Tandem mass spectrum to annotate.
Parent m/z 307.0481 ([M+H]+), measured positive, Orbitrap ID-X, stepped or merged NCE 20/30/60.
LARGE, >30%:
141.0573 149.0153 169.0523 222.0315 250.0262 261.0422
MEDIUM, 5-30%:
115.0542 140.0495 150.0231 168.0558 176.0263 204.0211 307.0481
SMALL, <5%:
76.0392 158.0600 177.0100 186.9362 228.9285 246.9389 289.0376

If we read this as [M+H]+, the neutral should be 307.0481 - 1.0073 = 306.0408 Da.
Elemental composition C14H11ClN2O4 (+0.3 ppm, RDBE 10), picked from 38 formulas within 5 ppm.
Annotated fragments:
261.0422 C13H10ClN2O2+, loss of formic acid (or H2O + CO) (CH2O2)
204.0211 C11H7ClNO+, loss of C3H5NO3
176.0263 C10H7ClN+, loss of C4H5NO4
141.0573 C10H7N+, loss of C4H5ClNO4
140.0495 C10H6N+, loss of C4H6ClNO4
Which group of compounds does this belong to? Organic acids and derivatives > Carboxylic acids and derivatives > Amino acids, peptides, and analogues
Confirmed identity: Vadadustat, C14H11ClN2O4, O=C(O)CNC(=O)c1ncc(-c2cccc(Cl)c2)cc1O
